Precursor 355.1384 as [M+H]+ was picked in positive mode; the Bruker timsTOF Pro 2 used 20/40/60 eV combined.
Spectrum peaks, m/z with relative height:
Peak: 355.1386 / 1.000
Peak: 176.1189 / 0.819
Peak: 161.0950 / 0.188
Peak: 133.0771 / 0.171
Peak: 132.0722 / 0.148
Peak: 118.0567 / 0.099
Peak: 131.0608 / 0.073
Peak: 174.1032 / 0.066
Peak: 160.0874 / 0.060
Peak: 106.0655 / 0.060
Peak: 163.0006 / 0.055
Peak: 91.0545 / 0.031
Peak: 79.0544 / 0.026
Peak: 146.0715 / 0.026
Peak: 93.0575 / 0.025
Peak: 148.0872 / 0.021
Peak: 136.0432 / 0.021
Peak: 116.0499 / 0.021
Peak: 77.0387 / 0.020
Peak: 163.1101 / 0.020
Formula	C16H17F3N4O2
Smiles	CN(C)c1ccc(C2CCCN2C(=O)c2ccoc2C(F)(F)F)nn1
Name	N,N-dimethyl-6-{1-[2-(trifluoromethyl)furan-3-carbonyl]pyrrolidin-2-yl}pyridazin-3-amine
